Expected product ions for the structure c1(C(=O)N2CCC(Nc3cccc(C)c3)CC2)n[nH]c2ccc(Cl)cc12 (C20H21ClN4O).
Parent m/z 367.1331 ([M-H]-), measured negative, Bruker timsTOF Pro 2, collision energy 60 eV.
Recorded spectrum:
(149.988,1000) | (151.007,579) | (106.066,351) |
(121.993,301) | (206.012,298) | (260.059,280) |
(177.993,108) | (115.029,77) | (220.029,67) |
(148.991,54) | (177.022,50) | (164.014,38) |
(132.081,36) | (367.132,34) | (116.037,33) |
(176.002,26)
Ion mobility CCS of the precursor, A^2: 199.7
